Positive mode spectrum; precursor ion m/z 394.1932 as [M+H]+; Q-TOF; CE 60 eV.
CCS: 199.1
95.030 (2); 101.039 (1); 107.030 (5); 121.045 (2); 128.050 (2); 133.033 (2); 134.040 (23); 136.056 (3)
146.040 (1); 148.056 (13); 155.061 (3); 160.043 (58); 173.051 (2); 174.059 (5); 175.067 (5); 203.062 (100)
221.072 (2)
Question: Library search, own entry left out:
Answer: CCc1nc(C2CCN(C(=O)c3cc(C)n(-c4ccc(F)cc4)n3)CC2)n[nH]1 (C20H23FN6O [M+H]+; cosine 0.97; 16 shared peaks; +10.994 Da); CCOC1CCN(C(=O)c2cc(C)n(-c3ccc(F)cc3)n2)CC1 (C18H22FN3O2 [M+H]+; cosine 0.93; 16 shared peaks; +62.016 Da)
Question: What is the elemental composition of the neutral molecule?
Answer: C23H24FN3O2
Question: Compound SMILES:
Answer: Cc1cc(C(=O)N2CCC(c3ccccc3)C(CO)C2)nn1-c1ccc(F)cc1
